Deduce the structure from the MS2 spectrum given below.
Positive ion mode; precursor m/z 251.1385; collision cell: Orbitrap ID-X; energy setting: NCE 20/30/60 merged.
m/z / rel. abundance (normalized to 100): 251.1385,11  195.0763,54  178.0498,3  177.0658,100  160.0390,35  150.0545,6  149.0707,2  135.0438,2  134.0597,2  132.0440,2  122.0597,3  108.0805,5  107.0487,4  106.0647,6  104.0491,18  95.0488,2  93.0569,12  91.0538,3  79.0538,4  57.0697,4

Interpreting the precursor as [M+H]+ gives M = 251.1385 - 1.0073, i.e. 250.1312 Da.
5 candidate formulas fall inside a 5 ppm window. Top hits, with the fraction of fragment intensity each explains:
C11H20F2N2S -1.2 ppm, 30%
C8H19ClN6O +1.3 ppm, 55%
C7H19N6O2P +2.1 ppm, 66%
C13H18N2O3 -2.1 ppm, 87%
C13H21ClF2 +5.0 ppm, 2%
Going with C13H18N2O3 here - most fragments fit it, -2.1 ppm off, RDBE 6.
Here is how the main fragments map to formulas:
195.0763 C9H11N2O3+, loss of butene (C4H8)
177.0658 C9H9N2O2+, loss of C4H10O
160.0390 C9H6NO2+, loss of C4H13NO
104.0491 C7H6N+, loss of C6H13NO3
93.0569 C6H7N+, loss of C7H12NO3
Pieces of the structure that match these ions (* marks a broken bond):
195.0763 *NC(=O)Nc1cc(C(=O)O)ccc1C
177.0658 *NC(=O)Nc1cc(C(*)=O)ccc1C
160.0390 *C(=O)Nc1cc(C(*)=O)ccc1C
104.0491 *Nc1cc(*)ccc1C
Identified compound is 3-[(tert-butylcarbamoyl)amino]-4-methylbenzoic acid; C13H18N2O3; Cc1ccc(C(=O)O)cc1NC(=O)NC(C)(C)C
